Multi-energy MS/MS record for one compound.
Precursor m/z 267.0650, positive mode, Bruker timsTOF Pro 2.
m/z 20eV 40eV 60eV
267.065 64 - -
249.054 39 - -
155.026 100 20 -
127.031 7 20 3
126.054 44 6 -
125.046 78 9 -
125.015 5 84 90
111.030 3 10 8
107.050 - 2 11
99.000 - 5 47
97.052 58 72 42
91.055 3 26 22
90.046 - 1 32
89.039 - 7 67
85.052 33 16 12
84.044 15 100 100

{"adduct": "[M+H]+", "fragments": "249.054 C11H10ClN4O+, 155.026 C8H8ClO+, 127.031 C7H8Cl+, 125.046 C4H5N4O+, 125.015 C7H6Cl+, 107.050 C7H7O+, 99.000 C5H4Cl+, 97.052 C3H5N4+", "formula": "C11H11ClN4O2", "name": "2-(4-chloro-3-methylphenoxy)-N-(4H-1,2,4-triazol-3-yl)acetamide", "smiles": "Cc1cc(OCC(=O)Nc2nnc[nH]2)ccc1Cl"}
